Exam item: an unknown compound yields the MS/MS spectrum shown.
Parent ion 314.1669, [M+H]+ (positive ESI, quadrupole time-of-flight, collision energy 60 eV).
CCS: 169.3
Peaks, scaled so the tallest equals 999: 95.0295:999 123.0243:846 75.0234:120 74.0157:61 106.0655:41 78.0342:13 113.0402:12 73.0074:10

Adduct [M+H]+ -> M = 314.1669 - 1.0073 = 313.1596 Da
Elemental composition C18H20FN3O (+1.9 ppm, RDBE 10), picked from 27 formulas within 10 ppm.
Product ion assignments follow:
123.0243 C7H4FO+, loss of C11H17N3
106.0655 C7H8N+, loss of C11H13FN2O
95.0295 C6H4F+, loss of C12H17N3O
75.0234 C6H3+, loss of C12H18FN3O
Structural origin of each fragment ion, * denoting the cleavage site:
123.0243 *C(=O)c1ccc(F)cc1
106.0655 *CCc1cccnc1
95.0295 *c1ccc(F)cc1
75.0234 *c1ccc(*)cc1
Formula C18H20FN3O - structure O=C(c1ccc(F)cc1)N1CCN(CCc2cccnc2)CC1.
